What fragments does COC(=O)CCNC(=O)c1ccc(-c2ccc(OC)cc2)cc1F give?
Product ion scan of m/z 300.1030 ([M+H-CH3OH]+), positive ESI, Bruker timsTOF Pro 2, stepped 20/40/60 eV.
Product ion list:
157.045 8
158.053 21
170.054 11
186.048 20
201.071 10
214.040 3
229.067 100
300.102 3
